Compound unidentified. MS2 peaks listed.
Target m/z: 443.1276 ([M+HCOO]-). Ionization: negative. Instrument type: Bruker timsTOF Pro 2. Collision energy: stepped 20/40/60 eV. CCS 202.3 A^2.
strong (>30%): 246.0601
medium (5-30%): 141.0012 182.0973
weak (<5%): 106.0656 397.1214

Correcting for [M+HCOO]-, the parent compound comes out at 443.1276 - 44.9982 = 398.1294 Da.
Of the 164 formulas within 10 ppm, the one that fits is C21H22N2O4S (-1.6 ppm, RDBE 12).
Key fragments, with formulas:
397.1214 C21H21N2O4S-, loss of formic acid from the adduct (CH2O2)
246.0601 C13H12NO2S-, loss of C9H11NO4
141.0012 C6H5O2S-, loss of C16H18N2O4
What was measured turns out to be Cc1ccc(N(CCC(=O)NCc2ccco2)S(=O)(=O)c2ccccc2)cc1, i.e. C21H22N2O4S.
